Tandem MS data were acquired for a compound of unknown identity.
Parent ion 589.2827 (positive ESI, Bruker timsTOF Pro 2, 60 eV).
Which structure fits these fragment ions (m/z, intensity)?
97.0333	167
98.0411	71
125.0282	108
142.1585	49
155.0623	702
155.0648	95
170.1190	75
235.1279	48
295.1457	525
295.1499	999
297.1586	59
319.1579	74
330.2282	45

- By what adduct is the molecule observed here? [2M+H]+
- What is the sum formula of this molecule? C15H19FN2O3
- functional_groups: ester, amide, methoxy, pyridine, aryl fluoride
- Any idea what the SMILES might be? COC(=O)C1(N(C)C(=O)c2ccncc2F)CCCCC1
